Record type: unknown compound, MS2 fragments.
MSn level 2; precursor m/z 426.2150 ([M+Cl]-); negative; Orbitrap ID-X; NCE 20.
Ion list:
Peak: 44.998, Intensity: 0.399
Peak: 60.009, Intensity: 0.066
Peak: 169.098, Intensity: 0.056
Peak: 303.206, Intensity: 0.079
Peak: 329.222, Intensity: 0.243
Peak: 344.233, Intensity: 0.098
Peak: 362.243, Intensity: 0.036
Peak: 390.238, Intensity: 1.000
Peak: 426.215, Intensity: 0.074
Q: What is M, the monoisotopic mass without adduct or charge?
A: 391.2471
Q: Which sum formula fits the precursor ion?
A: C21H33ClN3O4-
Q: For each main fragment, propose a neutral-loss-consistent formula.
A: 390.238 C21H32N3O4-; 329.222 C20H29N2O2-; 44.998 CHO2-
Q: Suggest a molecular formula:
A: C21H33N3O4
Q: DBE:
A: 7
Q: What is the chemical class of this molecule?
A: Peptidomimetics / Hybrid peptides
Q: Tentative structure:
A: CNC(=O)C(NC(=O)C(CCCc1ccccc1)C(C)N(O)C=O)C(C)(C)C
